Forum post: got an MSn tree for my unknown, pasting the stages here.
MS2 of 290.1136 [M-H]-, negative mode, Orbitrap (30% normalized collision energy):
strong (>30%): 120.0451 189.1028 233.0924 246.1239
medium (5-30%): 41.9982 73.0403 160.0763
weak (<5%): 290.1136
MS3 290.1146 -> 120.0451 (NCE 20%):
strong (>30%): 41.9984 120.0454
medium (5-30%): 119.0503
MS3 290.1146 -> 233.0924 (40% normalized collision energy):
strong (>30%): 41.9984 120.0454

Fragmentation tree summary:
C14H16N3O4- -(C7H10N2O3)-> C7H6NO-
C14H16N3O4- -(C2H3NO)-> C12H13N2O3-
{"formula": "C14H17N3O4", "smiles": "NCC(=O)N1CC(NC(=O)c2ccccc2)CC1C(=O)O", "name": "Danegaptide"}
